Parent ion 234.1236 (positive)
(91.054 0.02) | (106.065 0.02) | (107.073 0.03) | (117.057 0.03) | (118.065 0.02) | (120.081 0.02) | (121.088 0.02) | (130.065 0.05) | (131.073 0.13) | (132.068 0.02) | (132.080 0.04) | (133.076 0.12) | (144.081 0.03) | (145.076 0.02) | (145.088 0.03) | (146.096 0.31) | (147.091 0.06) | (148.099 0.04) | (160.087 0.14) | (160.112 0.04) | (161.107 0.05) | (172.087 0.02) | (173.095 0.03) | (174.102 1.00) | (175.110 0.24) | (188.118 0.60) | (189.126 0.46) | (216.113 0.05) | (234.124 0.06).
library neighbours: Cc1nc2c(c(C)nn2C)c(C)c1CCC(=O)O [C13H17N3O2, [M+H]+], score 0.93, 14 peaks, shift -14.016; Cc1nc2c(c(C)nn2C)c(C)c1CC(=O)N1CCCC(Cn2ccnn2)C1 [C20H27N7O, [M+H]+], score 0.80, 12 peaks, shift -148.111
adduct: [M+H]+
formula: C12H15N3O2
neutral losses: CH2O2 (formic acid (or H2O + CO)) to 188.118, C2H4O2 (acetic acid) to 174.102
smiles: Cc1nc2c(c(C)nn2C)c(C)c1CC(=O)O
instrument: Orbitrap ID-X
collision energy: NCE 60%
